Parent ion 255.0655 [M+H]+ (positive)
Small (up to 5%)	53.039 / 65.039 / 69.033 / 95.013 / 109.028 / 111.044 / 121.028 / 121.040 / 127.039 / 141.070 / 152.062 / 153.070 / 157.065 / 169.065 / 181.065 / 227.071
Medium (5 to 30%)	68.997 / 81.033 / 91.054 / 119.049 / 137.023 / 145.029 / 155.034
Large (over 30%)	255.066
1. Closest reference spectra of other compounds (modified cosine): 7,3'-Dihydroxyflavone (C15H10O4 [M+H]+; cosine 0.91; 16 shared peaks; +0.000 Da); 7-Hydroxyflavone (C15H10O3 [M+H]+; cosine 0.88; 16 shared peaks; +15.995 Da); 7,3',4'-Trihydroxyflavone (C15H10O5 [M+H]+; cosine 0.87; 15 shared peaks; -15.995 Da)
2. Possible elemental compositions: C15H10O4 (+1.2 ppm), C8H16ClN2O3P (-1.9 ppm), C16H6N4 (-4.0 ppm); 14 CHNOPSFCl formulas within 5 ppm
3. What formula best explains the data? C15H10O4
4. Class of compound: Phenylpropanoids and polyketides > Flavonoids > Flavones
5. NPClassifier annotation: Shikimates and Phenylpropanoids / Flavonoids / Flavones
6. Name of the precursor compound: 7,4'-Dihydroxyflavone
7. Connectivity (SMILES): O=c1cc(-c2ccc(O)cc2)oc2cc(O)ccc12
8. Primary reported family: Fabaceae
9. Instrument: Orbitrap ID-X
10. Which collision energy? stepped or merged NCE 20/60
